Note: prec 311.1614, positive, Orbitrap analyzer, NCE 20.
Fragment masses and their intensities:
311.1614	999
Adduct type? [M+H]+. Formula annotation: C16H18N6O. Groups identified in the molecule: pyridine, imidazole, pyrimidine. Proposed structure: CCOc1ccc(CNc2cc(-n3ccnc3C)ncn2)cn1. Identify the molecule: N-[(6-ethoxypyridin-3-yl)methyl]-6-(2-methyl-1H-imidazol-1-yl)pyrimidin-4-amine.
